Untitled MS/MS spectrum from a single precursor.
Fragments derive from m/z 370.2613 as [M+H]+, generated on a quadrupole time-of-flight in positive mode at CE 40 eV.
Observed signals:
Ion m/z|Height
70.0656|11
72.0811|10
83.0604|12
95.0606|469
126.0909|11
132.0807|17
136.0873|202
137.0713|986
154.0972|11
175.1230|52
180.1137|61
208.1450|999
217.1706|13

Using [M+H]+, the arithmetic 370.2613 - 1.0073 gives 369.2540 Da for M.
Got 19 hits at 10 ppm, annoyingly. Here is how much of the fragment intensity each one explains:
C18H32FN5O2 +0.1 ppm, 100%
C19H36N3O2P -1.3 ppm, 100%
C21H31N5O +3.1 ppm, 100%
C18H35N5OS -6.0 ppm, 100%
Tie-break: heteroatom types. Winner C21H31N5O (+3.1 ppm, RDBE 9); runner-up C18H32FN5O2 needs more element kinds.
How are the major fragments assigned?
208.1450 C11H18N3O+, loss of C10H14N2
180.1137 C9H14N3O+, loss of C12H18N2
137.0713 C7H9N2O+, loss of C14H23N3
136.0873 C7H10N3+, loss of C14H22N2O
95.0606 C5H7N2+, loss of C16H25N3O
Annotation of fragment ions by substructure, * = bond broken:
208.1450 *CCC(C)NC(=O)CCc1cnn(C)c1
180.1137 *C(C)NC(=O)CCc1cnn(C)c1
137.0713 *C(=O)CCc1cnn(C)c1
95.0606 *Cc1cnn(C)c1
What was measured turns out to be CC(CCN1CCN(c2ccccc2)CC1)NC(=O)CCc1cnn(C)c1, i.e. C21H31N5O.
